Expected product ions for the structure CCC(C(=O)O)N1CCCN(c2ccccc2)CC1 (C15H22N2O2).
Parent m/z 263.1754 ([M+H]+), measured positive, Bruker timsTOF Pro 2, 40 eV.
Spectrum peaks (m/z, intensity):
86.097: 40 "C5H12N+",
98.097: 21 "C6H12N+",
106.066: 100 "C7H8N+",
116.108: 39 "C6H14NO+",
120.082: 90 "C8H10N+",
132.082: 26 "C9H10N+",
134.097: 80 "C9H12N+",
146.097: 38 "C10H12N+"
